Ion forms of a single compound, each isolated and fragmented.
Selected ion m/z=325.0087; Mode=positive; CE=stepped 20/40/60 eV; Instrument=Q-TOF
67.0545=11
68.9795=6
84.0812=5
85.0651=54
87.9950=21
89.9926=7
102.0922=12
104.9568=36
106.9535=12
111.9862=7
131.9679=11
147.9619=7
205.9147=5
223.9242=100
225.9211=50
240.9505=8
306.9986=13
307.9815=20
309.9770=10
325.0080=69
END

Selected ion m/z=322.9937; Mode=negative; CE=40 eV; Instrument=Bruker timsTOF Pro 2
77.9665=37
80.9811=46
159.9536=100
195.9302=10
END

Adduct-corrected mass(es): 324.0014 from 325.0087 as [M+H]+, 324.0010 from 322.9937 as [M-H]-.
Formula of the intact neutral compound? C10H13ClN2O4S2. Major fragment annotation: from the [M-H]- precursor, 195.9302 C4H3ClNO2S2-, 159.9536 C4H2NO2S2-, 80.9811 C4HS-, 77.9665 NO2S-. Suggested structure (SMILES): NS(=O)(=O)c1sc(Cl)cc1C(=O)NCC1CCCO1.
